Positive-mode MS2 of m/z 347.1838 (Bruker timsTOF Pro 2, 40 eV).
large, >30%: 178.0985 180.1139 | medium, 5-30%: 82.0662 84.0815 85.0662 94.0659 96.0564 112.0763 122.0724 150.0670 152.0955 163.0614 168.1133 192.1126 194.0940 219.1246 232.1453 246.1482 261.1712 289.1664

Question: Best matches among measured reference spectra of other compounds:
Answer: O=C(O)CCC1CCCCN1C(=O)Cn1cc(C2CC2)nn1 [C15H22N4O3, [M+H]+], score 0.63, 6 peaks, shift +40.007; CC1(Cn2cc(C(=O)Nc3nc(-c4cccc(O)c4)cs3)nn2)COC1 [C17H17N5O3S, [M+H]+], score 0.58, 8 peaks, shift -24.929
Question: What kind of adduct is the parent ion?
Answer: [M+H]+
Question: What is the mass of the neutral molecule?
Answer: 346.1753
Question: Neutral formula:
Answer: C16H22N6O3
Question: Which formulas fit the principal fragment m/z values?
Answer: 194.0940 C9H12N3O2+, 180.1139 C9H14N3O+, 178.0985 C9H12N3O+, 168.1133 C8H14N3O+, 150.0670 C7H8N3O+, 122.0724 C6H8N3+, 96.0564 C4H6N3+, 85.0662 C5H9O+
Question: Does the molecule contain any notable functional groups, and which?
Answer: amide; pyrazole
Question: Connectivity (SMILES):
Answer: CC1(Cn2cc(C(=O)Nc3cnn(CC4CCCO4)c3)nn2)COC1
Question: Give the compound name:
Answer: 1-[(3-methyloxetan-3-yl)methyl]-N-{1-[(oxolan-2-yl)methyl]-1H-pyrazol-4-yl}-1H-1,2,3-triazole-4-carboxamide
